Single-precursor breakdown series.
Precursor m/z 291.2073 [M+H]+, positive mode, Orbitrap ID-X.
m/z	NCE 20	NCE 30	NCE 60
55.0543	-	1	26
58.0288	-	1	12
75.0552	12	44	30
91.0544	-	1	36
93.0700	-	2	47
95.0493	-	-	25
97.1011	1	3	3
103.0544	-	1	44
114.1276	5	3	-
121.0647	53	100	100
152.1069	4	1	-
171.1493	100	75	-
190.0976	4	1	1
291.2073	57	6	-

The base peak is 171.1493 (C9H19N2O+) when the collision energy is low and 121.0647 (C8H9O+) when it is high.
1. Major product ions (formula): 171.1493 C9H19N2O+, 121.0647 C8H9O+, 103.0544 C8H7+, 95.0493 C6H7O+, 93.0700 C7H9+, 91.0544 C7H7+, 75.0552 C2H7N2O+, 58.0288 C2H4NO+
2. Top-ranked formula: C17H26N2O2
3. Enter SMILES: CC(c1cccc(O)c1)N(C)C(=O)NC1CCCCCC1
